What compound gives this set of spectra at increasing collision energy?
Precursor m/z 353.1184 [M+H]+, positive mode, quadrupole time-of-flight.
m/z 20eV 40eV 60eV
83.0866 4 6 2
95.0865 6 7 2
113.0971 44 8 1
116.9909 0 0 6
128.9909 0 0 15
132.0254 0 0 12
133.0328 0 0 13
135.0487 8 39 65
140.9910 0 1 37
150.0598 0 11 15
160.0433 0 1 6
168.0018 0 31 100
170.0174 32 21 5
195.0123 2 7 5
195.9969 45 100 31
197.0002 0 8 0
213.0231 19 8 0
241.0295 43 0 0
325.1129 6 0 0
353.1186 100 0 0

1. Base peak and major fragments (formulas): 241.0295 C9H7ClFN4O+, 128.9909 C6H3ClF+, 113.0971 C7H13O+
2. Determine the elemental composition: C16H18ClFN4O2
3. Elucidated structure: CCCC1(NC(=O)c2cn(-c3cccc(Cl)c3F)nn2)CCOC1
